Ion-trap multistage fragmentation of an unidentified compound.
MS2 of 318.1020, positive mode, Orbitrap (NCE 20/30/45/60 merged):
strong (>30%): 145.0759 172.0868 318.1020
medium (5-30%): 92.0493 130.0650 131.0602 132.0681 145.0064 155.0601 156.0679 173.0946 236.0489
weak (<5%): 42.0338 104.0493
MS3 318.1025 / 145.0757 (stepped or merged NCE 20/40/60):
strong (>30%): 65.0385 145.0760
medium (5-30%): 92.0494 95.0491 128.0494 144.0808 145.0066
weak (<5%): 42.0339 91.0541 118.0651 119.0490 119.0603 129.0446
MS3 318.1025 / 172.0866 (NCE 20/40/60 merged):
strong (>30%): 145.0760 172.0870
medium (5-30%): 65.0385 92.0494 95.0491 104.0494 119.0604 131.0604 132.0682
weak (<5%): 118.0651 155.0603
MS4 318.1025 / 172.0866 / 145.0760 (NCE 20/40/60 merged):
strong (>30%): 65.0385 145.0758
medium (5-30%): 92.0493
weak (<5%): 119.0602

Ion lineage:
C14H16N5O2S+, minus C5H7N3O2S gives C9H9N2+
C14H16N5O2S+, minus C4H6N2O2S gives C10H10N3+, minus CHN gives C9H9N2+
Adduct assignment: [M+H]+
State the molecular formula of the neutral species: C14H15N5O2S
Top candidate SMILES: Cc1cc(NS(=O)(=O)c2cnn(C)c2)n(-c2ccccc2)n1
